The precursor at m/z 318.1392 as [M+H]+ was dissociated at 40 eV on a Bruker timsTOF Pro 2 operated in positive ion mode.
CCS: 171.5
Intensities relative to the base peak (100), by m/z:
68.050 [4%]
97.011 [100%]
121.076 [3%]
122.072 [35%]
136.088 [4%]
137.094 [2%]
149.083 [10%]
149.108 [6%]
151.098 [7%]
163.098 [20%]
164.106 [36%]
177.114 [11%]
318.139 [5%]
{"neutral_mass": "317.1310", "precursor_ion": "C15H20N5OS+", "fragments": "163.098 C8H11N4+; 122.072 C6H8N3+; 97.011 C5H5S+", "formula": "C15H19N5OS", "rdbe": "9", "groups": "amide, tertiary amine, thiophene", "name": "2-{3-cyclopropyl-5H,6H,7H,8H-[1,2,4]triazolo[4,3-a]pyrazin-7-yl}-N-[(thiophen-2-yl)methyl]acetamide", "smiles": "O=C(CN1CCn2c(nnc2C2CC2)C1)NCc1cccs1"}
